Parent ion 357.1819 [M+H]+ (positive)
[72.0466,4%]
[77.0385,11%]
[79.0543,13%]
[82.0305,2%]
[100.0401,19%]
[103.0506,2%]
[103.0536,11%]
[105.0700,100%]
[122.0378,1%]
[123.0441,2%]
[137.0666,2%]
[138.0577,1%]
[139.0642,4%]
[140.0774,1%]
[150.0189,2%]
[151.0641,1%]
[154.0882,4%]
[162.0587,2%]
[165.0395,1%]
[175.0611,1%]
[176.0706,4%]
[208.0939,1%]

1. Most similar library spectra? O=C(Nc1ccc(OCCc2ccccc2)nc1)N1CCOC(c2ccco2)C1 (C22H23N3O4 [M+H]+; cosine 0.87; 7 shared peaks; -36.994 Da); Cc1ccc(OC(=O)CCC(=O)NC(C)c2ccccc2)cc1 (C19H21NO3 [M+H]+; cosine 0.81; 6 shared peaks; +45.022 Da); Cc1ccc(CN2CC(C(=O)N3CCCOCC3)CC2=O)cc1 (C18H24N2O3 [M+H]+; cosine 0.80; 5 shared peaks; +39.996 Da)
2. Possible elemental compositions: C20H24N2O4 (+2.9 ppm), C11H29N6O3PS (-3.7 ppm), C15H25ClN6O2 (+5.3 ppm); 58 CHNOPSFCl formulas within 10 ppm
3. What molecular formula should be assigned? C20H24N2O4
4. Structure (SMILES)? COc1ccc(OC)c(NC(=O)CCC(=O)NC(C)c2ccccc2)c1
5. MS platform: Bruker timsTOF Pro 2
6. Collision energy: 60 eV
7. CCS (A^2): 196.2
